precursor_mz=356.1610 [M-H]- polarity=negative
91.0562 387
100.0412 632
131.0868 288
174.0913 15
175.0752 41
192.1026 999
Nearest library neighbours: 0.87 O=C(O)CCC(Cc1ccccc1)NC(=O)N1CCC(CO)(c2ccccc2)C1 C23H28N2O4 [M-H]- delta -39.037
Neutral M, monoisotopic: 357.1689
Formula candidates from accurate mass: C19H23N3O4 (-1.6 ppm), C20H24FN3S (+2.2 ppm), C17H28FN3S2 (-7.3 ppm), C19H23F4NO (-9.2 ppm); 55 CHNOPSFCl formulas within 10 ppm
Write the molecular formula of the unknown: C19H23N3O4
Give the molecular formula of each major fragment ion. 192.1026 C11H14NO2-, 100.0412 C4H6NO2-, 91.0562 C7H7-
Output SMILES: Cc1cc(=O)n(C)cc1NC(=O)NC(CCC(=O)O)Cc1ccccc1
Instrument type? Bruker timsTOF Pro 2
Which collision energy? 40 eV
Collision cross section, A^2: 190.0
